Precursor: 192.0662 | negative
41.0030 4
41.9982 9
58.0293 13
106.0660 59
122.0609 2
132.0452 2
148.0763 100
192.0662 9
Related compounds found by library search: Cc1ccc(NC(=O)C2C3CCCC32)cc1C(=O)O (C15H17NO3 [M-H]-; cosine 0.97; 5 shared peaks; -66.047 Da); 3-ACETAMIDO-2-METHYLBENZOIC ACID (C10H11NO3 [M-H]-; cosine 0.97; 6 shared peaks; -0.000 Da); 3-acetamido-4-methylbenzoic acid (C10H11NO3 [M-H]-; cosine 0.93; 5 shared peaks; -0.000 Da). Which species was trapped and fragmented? [M-H]-. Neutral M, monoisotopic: 193.0739. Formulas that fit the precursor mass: C8H13F2NS (-1.0 ppm), C10H11NO3 (-2.2 ppm), C5H12ClN5O (+2.3 ppm). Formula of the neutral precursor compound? C10H11NO3. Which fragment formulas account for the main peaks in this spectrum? 148.0763 C9H10NO-, 106.0660 C7H8N-, 58.0293 C2H4NO-, 41.9982 CNO-, 41.0030 C2HO-. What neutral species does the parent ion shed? CO2 (carbon dioxide) to 148.0763. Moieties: carboxylic acid; amide; benzene ring. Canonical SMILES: CC(=O)Nc1ccc(C)c(C(=O)O)c1. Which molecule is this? 5-acetamido-2-methylbenzoic acid. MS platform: Orbitrap ID-X, MSn scans merged into one pseudo-MS2. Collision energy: NCE 20/30/40/60 merged.
